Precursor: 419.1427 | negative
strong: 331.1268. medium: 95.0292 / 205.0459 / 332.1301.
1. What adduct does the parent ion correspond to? [M+HCOO]-
2. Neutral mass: 374.1442
3. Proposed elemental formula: C20H20F2N2O3
4. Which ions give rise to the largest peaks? 331.1268 C18H17F2N2O2-; 95.0292 C6H4F-
5. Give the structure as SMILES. c1cccc(F)c1Oc1ccc(CNC(=O)C2CCCN2C(C)=O)cc1F
6. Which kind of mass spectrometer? Bruker timsTOF Pro 2
7. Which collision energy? 40 eV
8. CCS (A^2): 200.8
